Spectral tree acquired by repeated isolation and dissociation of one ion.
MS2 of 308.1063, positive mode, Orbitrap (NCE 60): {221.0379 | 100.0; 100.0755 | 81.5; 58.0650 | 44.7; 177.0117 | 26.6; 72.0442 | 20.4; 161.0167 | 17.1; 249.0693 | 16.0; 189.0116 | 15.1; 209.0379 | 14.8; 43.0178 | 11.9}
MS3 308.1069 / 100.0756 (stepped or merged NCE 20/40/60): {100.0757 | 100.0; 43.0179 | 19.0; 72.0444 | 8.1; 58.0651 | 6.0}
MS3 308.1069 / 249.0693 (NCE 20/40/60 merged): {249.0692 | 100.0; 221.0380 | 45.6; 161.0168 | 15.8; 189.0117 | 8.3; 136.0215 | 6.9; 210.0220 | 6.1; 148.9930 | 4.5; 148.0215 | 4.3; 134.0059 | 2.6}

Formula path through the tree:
C14H18N3O3S+, minus C9H8N2O2S gives C5H10NO+
C14H18N3O3S+, minus C2H5NO gives C12H13N2O2S+
Question: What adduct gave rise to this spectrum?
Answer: [M+H]+
Question: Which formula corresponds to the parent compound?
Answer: C14H17N3O3S
Question: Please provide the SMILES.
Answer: COC(=O)c1cnc(NCCCNC(C)=O)c2ccsc12
